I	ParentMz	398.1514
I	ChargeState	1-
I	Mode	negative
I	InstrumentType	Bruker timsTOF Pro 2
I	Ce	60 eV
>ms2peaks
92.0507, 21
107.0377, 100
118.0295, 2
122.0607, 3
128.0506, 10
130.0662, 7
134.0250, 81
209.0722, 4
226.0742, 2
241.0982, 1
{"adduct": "[M-H]-", "formula": "C24H21N3O3", "smiles": "COc1ccccc1NC(=O)c1ccc(NC(=O)Cc2c[nH]c3ccccc23)cc1"}
